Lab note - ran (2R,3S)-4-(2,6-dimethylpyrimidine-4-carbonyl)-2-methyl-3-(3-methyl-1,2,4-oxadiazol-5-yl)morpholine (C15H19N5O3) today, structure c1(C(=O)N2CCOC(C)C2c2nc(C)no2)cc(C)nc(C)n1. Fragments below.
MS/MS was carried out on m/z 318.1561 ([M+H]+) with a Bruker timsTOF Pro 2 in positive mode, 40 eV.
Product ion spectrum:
> 30 %: 107.0609; 109.0765 | 5–30 %: 84.0448; 99.0682; 123.0925; 150.0671; 163.1015; 174.1032; 178.0620; 178.0981; 206.1295; 216.1140; 234.1243 | ≤ 5 %: 134.0720; 135.0559; 176.1194
